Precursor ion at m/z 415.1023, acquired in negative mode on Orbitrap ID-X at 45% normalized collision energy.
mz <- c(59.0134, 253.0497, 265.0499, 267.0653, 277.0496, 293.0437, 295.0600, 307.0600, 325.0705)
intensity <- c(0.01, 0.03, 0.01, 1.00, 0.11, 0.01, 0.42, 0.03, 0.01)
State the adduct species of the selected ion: [M-H]-
What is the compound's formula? C21H20O9
Which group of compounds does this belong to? Isoflavonoid C-glycosides
How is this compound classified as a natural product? Shikimates and Phenylpropanoids / Isoflavonoids
Common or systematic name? Puerarin
Any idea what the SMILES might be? O=c1c(-c2ccc(O)cc2)coc2c(C3OC(CO)C(O)C(O)C3O)c(O)ccc12
Which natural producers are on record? Pueraria montana, Pueraria tuberosa, Pueraria edulis, Pueraria calycina
